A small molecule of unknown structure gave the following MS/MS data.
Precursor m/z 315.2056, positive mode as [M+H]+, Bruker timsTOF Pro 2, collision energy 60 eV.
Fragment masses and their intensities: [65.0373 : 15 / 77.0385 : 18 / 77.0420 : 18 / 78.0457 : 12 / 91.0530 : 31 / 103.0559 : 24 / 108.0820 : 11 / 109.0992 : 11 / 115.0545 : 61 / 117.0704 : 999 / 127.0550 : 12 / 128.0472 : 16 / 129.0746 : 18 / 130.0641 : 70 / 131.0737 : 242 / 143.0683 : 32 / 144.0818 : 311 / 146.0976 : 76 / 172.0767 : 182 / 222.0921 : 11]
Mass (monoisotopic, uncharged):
314.1994
Deduce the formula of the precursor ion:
C19H27N2O2+
Assigned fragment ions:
172.0767 C11H10NO+; 146.0976 C10H12N+; 144.0818 C10H10N+; 131.0737 C9H9N+; 130.0641 C9H8N+
Write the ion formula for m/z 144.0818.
C10H10N+
Neutral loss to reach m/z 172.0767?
C8H17NO
What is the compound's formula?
C19H26N2O2
RDBE:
8
Contained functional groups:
amide; benzene ring; indole
Q: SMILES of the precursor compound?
Cc1ccc2[nH]c(C(=O)NCCCC3CCCCO3)cc2c1C
Identity:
4,5-dimethyl-N-[3-(oxan-2-yl)propyl]-1H-indole-2-carboxamide
